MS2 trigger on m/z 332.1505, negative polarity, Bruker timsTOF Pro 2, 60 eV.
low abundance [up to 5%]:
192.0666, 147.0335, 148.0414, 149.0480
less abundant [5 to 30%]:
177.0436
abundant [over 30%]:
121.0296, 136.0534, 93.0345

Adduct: [M-H]-
Formula: C18H23NO5
Smiles: COc1cc(C)c(C(=O)N2CC3CCCC3(C(=O)O)C2)cc1OC
